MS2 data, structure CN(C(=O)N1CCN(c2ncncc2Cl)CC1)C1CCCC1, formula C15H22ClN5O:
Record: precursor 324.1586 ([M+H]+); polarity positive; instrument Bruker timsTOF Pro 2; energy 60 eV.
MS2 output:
183.044 34 C7H8ClN4+
156.033 267 C6H7ClN3+
142.017 82 C5H5ClN3+
130.017 159 C4H5ClN3+
129.022 999
120.057 58
115.006 45 C4H4ClN2+
103.006 203
102.011 219
93.045 34 C5H5N2+
CCS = 175.4
